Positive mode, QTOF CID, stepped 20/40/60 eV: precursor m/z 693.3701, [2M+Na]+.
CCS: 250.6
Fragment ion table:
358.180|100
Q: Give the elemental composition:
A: C19H26FNO3
